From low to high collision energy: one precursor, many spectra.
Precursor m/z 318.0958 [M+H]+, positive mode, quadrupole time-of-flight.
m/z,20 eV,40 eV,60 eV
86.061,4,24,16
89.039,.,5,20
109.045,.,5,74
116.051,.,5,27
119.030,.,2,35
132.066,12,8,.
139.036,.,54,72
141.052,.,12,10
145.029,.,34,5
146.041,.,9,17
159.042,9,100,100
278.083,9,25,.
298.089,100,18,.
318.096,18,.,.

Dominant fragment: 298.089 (C14H14F2NO4+) at low energy, 159.042 (C8H6F3+) at high energy.
{"fragments": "298.089 C14H14F2NO4+; 278.083 C14H13FNO4+; 159.042 C8H6F3+; 132.066 C5H10NO3+; 86.061 C4H8NO+", "formula": "C14H14F3NO4", "smiles": "O=C(O)C1CN(C(=O)Cc2ccccc2C(F)(F)F)CCO1"}
